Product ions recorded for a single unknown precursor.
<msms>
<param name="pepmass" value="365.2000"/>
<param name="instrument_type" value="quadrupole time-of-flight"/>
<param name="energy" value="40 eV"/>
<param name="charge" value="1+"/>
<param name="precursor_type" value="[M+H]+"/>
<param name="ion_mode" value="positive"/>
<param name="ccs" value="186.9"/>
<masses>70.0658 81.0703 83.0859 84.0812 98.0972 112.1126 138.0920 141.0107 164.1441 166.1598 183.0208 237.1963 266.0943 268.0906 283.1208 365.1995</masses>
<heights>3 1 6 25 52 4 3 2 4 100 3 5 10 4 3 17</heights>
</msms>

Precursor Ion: C20H30ClN2O2+
Fragments: 266.0943 C14H17ClNO2+; 237.1963 C14H25N2O+; 166.1598 C11H20N+; 164.1441 C11H18N+; 112.1126 C7H14N+; 98.0972 C6H12N+; 84.0812 C5H10N+; 83.0859 C6H11+
Diagnostic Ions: 84.0812 = tetrahydropyridinium (piperidine type)
Formula: C20H29ClN2O2
Groups: amide, tertiary amine, benzene ring, piperidine, aryl chloride
Smiles: O=C(CCOc1cccc(Cl)c1)NC1CCN(CC2CCCC2)CC1
